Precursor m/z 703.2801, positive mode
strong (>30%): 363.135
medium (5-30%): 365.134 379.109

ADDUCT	[2M+Na]+
FORMULA	C16H24N2O4S
INSTRUMENT	Bruker timsTOF Pro 2
COLLISION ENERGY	40 eV
CCS	239.5
